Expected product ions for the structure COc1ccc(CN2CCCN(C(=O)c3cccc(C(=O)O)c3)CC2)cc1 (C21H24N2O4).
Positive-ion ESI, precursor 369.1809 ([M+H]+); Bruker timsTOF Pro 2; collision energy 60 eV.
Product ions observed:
strong (>30%): 121.0656
medium (5-30%): 77.0397 78.0472 91.0551
weak (<5%): 106.0422
